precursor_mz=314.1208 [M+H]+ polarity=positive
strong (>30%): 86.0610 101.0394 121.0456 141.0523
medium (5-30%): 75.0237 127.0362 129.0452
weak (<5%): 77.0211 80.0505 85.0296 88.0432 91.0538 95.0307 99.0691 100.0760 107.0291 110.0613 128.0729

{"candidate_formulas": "C15H17F2NO4 (+3.1 ppm), C13H14F3N5O (-4.9 ppm), C9H20ClN5O5 (-5.7 ppm), C18H16FNO3 (+6.7 ppm); 41 CHNOPSFCl formulas within 10 ppm", "formula": "C15H17F2NO4", "precursor_ion": "C15H18F2NO4+", "smiles": "O=C(O)CC1CN(C(=O)CCc2cc(F)ccc2F)CCO1", "instrument": "Bruker timsTOF Pro 2", "collision_energy": "60 eV", "ccs": "161.7"}
